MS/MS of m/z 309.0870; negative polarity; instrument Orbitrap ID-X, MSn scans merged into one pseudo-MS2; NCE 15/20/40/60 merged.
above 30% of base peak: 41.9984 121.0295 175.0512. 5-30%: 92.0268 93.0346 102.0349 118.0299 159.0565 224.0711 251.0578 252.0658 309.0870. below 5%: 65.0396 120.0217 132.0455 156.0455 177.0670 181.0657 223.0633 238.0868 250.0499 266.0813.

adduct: [M-H]-
candidate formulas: C11H23N2O2PS2 (+1.4 ppm), C14H18ClF3O2 (-1.5 ppm), C17H17ClF2O (+2.2 ppm), C7H15ClF4N6O (+3.5 ppm), C17H14N2O4 (-3.5 ppm); 29 CHNOPSFCl formulas within 5 ppm
formula: C17H14N2O4
fragments: 175.0512 C9H7N2O2-, 121.0295 C7H5O2-, 41.9984 CNO-
rdbe: 12
class: Benzodiazepines / 1,4-benzodiazepines
name: (-)-Cyclopenol
smiles: CN1C(=O)c2ccccc2NC(=O)C12OC2c1cccc(O)c1
main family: Trichocomaceae
